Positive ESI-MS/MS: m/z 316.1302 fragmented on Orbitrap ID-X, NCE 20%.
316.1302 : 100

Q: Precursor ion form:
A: [M+H]+
Q: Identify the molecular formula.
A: C17H13N7
